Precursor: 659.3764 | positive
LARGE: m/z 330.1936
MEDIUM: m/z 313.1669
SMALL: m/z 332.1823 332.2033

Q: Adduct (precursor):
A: [2M+H]+
Q: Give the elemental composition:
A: C17H23N5O2
Q: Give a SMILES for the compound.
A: NC(=O)c1ccc(-c2nnn(CCCCC3CCOCC3)n2)cc1
Q: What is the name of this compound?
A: 4-{2-[4-(oxan-4-yl)butyl]-2H-1,2,3,4-tetrazol-5-yl}benzamide
Q: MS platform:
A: Bruker timsTOF Pro 2
Q: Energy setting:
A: 20 eV
Q: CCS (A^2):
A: 253.7
